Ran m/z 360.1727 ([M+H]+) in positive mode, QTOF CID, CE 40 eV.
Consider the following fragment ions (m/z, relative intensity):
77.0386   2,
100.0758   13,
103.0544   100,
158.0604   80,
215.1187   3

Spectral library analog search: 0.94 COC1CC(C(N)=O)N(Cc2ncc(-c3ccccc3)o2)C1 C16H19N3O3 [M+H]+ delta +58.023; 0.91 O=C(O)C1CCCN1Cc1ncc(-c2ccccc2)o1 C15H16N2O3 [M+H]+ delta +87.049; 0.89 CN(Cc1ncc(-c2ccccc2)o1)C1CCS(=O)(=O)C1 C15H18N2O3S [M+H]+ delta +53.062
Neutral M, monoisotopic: 359.1645
Formulas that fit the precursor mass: C12H28ClFN5O2P (+0.3 ppm), C19H22FN3O3 (+2.5 ppm), C15H31Cl2NO4 (+6.7 ppm); 65 CHNOPSFCl formulas within 10 ppm
What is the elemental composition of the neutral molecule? C19H22FN3O3
Can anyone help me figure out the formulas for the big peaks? 158.0604 C10H8NO+; 100.0758 C5H10NO+
Proposed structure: O=C(C1CC(F)CN1Cc1ncc(-c2ccccc2)o1)N1CCOCC1
